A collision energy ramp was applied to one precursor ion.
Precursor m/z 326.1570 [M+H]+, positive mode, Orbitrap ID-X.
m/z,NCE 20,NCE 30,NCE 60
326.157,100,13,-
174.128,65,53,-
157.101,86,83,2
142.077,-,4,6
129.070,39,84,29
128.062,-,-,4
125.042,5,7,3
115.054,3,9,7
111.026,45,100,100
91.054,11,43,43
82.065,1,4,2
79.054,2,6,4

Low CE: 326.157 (C20H24NOS+) most intense. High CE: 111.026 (C6H7S+) most intense.
Formula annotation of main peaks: 174.128 C12H16N+, 157.101 C12H13+, 129.070 C10H9+, 111.026 C6H7S+, 91.054 C7H7+
Assigned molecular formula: C20H23NOS
Resolved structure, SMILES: Cc1ccsc1CCC(=O)N1CC2(CC(c3ccccc3)C2)C1
